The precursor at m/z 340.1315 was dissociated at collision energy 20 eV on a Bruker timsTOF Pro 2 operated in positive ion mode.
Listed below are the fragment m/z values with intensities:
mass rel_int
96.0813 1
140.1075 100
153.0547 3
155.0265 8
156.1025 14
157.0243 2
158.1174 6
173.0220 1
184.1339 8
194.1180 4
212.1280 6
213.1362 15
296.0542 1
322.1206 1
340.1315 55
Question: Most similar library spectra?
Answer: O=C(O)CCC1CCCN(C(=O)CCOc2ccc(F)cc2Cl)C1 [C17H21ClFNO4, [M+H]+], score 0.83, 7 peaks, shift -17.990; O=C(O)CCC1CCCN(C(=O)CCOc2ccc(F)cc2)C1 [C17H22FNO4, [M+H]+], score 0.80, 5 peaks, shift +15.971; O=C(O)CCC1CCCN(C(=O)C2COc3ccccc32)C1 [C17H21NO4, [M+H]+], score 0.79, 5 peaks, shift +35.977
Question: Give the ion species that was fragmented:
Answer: [M+H]+
Question: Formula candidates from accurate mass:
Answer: C17H22ClNO4 (+1.4 ppm), C15H21N3O4S (-3.1 ppm), C12H19F6NO3 (-7.9 ppm), C20H18FNO3 (-8.4 ppm); 59 CHNOPSFCl formulas within 10 ppm
Question: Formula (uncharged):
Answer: C17H22ClNO4
Question: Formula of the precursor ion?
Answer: C17H23ClNO4+
Question: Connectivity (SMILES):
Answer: CC(Oc1ccccc1Cl)C(=O)N1CCCC(CCC(=O)O)C1
